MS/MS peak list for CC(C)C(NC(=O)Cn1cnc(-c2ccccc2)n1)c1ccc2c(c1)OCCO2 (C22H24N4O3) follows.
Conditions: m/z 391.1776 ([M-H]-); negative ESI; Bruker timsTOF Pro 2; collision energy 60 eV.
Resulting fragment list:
102.035:26 116.050:30[C8H6N-] 134.024:2 144.056:100[C8H6N3-]
CCS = 208.4
